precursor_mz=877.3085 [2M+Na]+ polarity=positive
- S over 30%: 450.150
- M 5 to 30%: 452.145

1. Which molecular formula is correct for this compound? C19H29N3O4S2
2. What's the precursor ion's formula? C38H58N6NaO8S4+
3. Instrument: Bruker timsTOF Pro 2
4. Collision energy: stepped 20/40/60 eV
5. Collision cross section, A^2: 279.1
